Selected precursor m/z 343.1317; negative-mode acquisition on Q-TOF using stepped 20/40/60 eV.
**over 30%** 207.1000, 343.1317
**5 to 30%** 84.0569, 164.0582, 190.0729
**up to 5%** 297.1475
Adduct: [M-H]-
Neutral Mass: 344.1397
Precursor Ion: C16H16FN6O2-
Fragments: 207.1000 C8H11N6O-; 190.0729 C8H8N5O-; 164.0582 C6H6N5O-
Formula: C16H17FN6O2
Rdbe: 11
Groups: amide; benzene ring; pyrazole; pyrimidine; aryl fluoride
Smiles: Cn1ncc2c(=O)[nH]c(NCCNC(=O)Cc3ccc(F)cc3)nc21
Name: 2-(4-fluorophenyl)-N-[2-({1-methyl-4-oxo-1H,4H,5H-pyrazolo[3,4-d]pyrimidin-6-yl}amino)ethyl]acetamide
